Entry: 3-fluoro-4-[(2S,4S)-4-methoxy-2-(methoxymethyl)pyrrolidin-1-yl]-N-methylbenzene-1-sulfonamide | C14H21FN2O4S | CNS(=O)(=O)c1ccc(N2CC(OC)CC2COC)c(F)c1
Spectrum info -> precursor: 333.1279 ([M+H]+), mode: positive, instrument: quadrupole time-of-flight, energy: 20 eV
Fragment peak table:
Product m/z               Relative intensity (%)    Annotation
-----------------------------------------------------------------------------
175.0797                  2
207.1058                  11
269.0759                  19                        C12H14FN2O2S+
301.1026                  100                       C13H18FN2O3S+
333.1285                  27                        C14H22FN2O4S+
